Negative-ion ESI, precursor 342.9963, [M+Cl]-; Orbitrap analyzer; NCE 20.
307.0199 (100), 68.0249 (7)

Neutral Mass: 308.0273
Formula: C12H13BrN4O
Fragments: 307.0199 C12H12BrN4O-; 68.0249 C2H2N3-
Smiles: CC(Cn1cncn1)C(=O)Nc1ccc(Br)cc1
Name: N-(4-bromophenyl)-2-methyl-3-(1H-1,2,4-triazol-1-yl)propanamide
